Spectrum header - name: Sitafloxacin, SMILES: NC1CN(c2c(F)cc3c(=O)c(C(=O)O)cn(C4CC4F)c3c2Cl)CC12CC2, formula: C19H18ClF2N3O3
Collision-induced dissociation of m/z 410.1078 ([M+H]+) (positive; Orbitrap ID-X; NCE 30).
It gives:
mz,intensity
59.029,4
69.070,4
79.054,4
95.073,4
96.081,7
254.017,2
271.044,3
281.029,78
290.062,37
293.109,5
303.070,2
315.034,7
321.060,2
325.019,2
347.076,5
349.091,100
393.081,23
410.108,15
